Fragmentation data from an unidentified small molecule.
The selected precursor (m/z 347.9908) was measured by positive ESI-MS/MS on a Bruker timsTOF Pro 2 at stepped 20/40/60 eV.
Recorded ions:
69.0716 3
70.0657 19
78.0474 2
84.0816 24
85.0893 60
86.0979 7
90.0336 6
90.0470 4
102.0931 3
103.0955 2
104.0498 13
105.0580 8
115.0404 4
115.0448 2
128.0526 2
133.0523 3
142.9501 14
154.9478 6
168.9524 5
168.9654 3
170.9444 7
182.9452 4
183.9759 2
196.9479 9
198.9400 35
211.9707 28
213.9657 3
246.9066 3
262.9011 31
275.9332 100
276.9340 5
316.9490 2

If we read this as [M+H]+, the neutral should be 347.9908 - 1.0073 = 346.9835 Da.
The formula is C12H14BrNO4S (+2.4 ppm, RDBE 6).
Taking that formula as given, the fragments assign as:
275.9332 C8H7BrNO3S+, loss of C4H8O
262.9011 C7H4BrO4S+, loss of C5H11N
198.9400 C7H4BrO2+, loss of C5H11NO2S
170.9444 C6H4BrO+, loss of C6H11NO3S
154.9478 C6H4Br+, loss of C6H11NO4S
86.0979 C5H12N+, loss of C7H3BrO4S
85.0893 C5H11N+, loss of C7H4BrO4S
84.0816 C5H10N+, loss of C7H5BrO4S
70.0657 C4H8N+, loss of C8H7BrO4S
Note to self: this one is C=C(C)CN(C)S(=O)(=O)c1cc(Br)ccc1C(=O)O, C12H14BrNO4S.
